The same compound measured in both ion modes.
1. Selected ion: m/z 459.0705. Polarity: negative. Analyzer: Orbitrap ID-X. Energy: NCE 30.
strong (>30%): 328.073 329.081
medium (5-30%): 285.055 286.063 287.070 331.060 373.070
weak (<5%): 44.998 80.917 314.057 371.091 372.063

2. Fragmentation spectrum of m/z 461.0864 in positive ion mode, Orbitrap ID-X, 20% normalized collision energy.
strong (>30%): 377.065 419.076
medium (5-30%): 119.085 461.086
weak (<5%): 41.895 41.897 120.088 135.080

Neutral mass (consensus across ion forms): 460.0778 from 459.0705 as [M-H]-, 460.0791 from 461.0864 as [M+H]+
formula	C25H16O9
fragments	from the [M-H]- precursor, 373.070 C22H13O6-, 371.091 C23H15O5-, 331.060 C20H11O5-, 329.081 C21H13O4-, 328.073 C21H12O4-
class	1-benzopyrans
smiles	c12cc(C(=O)O)ccc1C(=O)OC21c2ccc(OC(C)=O)cc2Oc2cc(OC(C)=O)ccc21
name	6-Carboxyfluorescein diacetate
